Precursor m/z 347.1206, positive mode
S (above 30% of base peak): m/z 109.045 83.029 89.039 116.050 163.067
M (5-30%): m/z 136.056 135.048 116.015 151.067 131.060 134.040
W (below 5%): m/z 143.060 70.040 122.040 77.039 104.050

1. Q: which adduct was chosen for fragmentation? [M+H]+
2. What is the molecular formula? C14H15FN8S
3. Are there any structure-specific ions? 109.045 = fluorobenzyl, 77.039 = phenyl
4. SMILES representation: Cc1ccc(F)c(-n2nnnc2CSc2nnc(N)n2C2CC2)c1
5. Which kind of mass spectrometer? Bruker timsTOF Pro 2
6. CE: 60 eV
7. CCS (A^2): 181.5
